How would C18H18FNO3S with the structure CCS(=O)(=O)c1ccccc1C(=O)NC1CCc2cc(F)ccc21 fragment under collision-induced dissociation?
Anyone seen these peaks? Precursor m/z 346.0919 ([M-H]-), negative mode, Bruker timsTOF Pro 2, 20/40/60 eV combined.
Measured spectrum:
strong (>30%): 169.0332 [C8H9O2S-] 346.0929 [C18H17FNO3S-] 141.0020 [C6H5O2S-] 63.9634 [O2S-]
medium (5-30%): 93.0018 [C2H5O2S-] 254.0991 [C16H13FNO-] 148.0570 [C9H7FN-] 318.0612 [C16H13FNO3S-] 195.0110 [C9H7O3S-]
weak (<5%): 133.0449 [C9H6F-] 93.0355 77.0392 [C6H5-]
